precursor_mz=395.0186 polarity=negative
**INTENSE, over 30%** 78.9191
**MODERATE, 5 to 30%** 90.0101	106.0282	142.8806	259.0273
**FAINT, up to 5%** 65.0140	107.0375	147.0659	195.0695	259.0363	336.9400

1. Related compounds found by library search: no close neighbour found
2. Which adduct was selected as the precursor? [M-H]-
3. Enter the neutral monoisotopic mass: 396.0256
4. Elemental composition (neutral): C15H17BrN4O2S
5. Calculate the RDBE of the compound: 9
6. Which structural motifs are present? nitrile, sulfonamide, benzene ring, pyrazole, aryl bromide
7. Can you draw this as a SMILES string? Cc1ccc(S(=O)(=O)Nc2nn(C(C)(C)C)cc2C#N)c(Br)c1
8. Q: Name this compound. 2-bromo-N-(1-tert-butyl-4-cyano-1H-pyrazol-3-yl)-4-methylbenzene-1-sulfonamide
9. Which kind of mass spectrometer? Bruker timsTOF Pro 2
10. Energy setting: 60 eV
11. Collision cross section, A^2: 182.2
